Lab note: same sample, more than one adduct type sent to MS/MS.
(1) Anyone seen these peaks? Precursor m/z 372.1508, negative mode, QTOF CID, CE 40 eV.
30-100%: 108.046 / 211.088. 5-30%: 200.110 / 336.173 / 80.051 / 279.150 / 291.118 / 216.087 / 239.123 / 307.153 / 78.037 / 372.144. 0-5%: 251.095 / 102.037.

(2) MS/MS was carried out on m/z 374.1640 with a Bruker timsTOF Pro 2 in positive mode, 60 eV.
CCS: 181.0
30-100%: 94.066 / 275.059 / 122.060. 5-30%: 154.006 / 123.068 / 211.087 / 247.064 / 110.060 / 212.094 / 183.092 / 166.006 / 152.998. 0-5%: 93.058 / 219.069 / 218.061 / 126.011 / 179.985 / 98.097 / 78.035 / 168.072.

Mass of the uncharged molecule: 373.1581 from 372.1508 as [M-H]-; 373.1567 from 374.1640 as [M+H]+.
- MolecularFormula: C20H24ClN3O2
- MS2 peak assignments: from the [M-H]- precursor, 336.173 C20H22N3O2-; 211.088 C13H11N2O-; 200.110 C13H14NO-; 108.046 C6H6NO-; 80.051 C5H6N-
- Structure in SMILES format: CC1CCCCN1C(=O)c1ccc(NCc2ccn(C)c(=O)c2)cc1Cl
